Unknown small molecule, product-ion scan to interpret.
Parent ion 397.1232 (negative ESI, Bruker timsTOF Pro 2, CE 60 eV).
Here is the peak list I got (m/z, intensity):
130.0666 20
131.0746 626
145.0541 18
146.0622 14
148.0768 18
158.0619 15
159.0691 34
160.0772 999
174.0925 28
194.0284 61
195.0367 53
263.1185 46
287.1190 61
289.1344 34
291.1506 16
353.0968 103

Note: [M-H]- assumed; M = 397.1232 + 1.0073 = 398.1305 Da.
Against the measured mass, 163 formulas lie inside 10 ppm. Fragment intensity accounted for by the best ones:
C10H18F3N10O2P +0.2 ppm, 100%
C14H22N8O2S2 -0.6 ppm, 100%
C20H20FN4O2P -0.8 ppm, 100%
C21H22N2O4S +1.1 ppm, 100%
No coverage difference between C21H22N2O4S and C14H22N8O2S2 was observed; formula = C21H22N2O4S (+1.1 ppm, RDBE 12).
Candidate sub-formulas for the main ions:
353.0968 C19H17N2O3S-, loss of C2H4O
195.0367 C9H9NO2S-, loss of C12H12NO2
194.0284 C9H8NO2S-, loss of C12H13NO2
160.0772 C10H10NO-, loss of C11H11NO3S
131.0746 C9H9N-, loss of C12H12NO4S
Substructure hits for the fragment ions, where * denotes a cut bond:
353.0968 *N1CCCc2ccc(S(=O)(=O)Nc3ccc4oc(C)c(C)c4c3)cc21
195.0367 *N1CCCc2ccc(S(*)(=O)=O)cc21
194.0284 *N1CCCc2ccc(S(*)(=O)=O)cc21
160.0772 *Nc1ccc2oc(C)c(C)c2c1
Record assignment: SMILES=CC(=O)N1CCCc2ccc(S(=O)(=O)Nc3ccc4oc(C)c(C)c4c3)cc21; formula=C21H22N2O4S
